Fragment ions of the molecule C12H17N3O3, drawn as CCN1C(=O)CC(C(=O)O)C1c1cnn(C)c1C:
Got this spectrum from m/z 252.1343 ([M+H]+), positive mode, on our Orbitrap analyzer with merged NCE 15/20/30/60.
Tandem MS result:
large (>30%): 252.1342 [C12H18N3O3+], 234.1237 [C12H16N3O2+], 208.1445 [C11H18N3O+], 135.0916 [C8H11N2+], 84.0806 [C5H10N+]
medium (5-30%): 206.1287 [C11H16N3O+], 163.0865 [C9H11N2O+], 161.0708 [C9H9N2O+], 156.0654 [C7H10NO3+], 133.0758 [C8H9N2+], 109.0758 [C6H9N2+], 108.0805, 107.0600 [C6H7N2+], 97.0758 [C5H9N2+], 94.0648 [C6H8N+], 56.0492 [C3H6N+]
